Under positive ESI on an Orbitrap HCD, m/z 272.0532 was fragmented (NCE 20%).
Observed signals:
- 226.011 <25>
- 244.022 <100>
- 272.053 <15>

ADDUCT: [M+H]+
FORMULA: C12H8F3NO3
SMILES: CCOC(=O)c1c[nH]c2c(F)c(F)c(F)cc2c1=O
